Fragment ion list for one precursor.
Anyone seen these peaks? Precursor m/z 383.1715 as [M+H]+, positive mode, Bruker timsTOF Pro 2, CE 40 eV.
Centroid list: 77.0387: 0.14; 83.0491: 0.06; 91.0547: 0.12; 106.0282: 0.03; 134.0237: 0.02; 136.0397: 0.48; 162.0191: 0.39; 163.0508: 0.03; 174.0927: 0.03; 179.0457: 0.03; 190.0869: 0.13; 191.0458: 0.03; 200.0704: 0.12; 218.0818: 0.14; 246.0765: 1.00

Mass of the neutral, [M+H]+ basis: 383.1715 - 1.0073 = 382.1642 Da
Within 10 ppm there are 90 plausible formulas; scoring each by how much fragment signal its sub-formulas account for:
C20H22N4O4 +0.3 ppm, 100%
C13H22N10O2S -1.5 ppm, 100%
C17H23FN4O5 -2.7 ppm, 100%
C18H27N2O5P -4.0 ppm, 100%
Candidate C20H22N4O4 preferred (+0.3 ppm, RDBE 12); candidates such as C13H22N10O2S achieve the same coverage only with more heteroatom kinds.
Formulas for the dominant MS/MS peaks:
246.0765 C13H12NO4+, loss of C7H11N3
218.0818 C12H12NO3+, loss of C8H11N3O
162.0191 C8H4NO3+, loss of C12H19N3O
136.0397 C7H6NO2+, loss of C13H17N3O2
77.0387 C6H5+, loss of C14H18N4O4; phenyl
Substructure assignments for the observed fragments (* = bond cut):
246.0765 *C(=O)c1ccc(N2C(=O)CC(C)(C)C2=O)cc1O
218.0818 *c1ccc(N2C(=O)CC(C)(C)C2=O)cc1O
136.0397 *NC(=O)c1ccc(*)cc1O
Everything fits C#CCCC1(CCNC(=O)c2ccc(N3C(=O)CC(C)(C)C3=O)cc2O)N=N1, a C20H22N4O4 molecule.
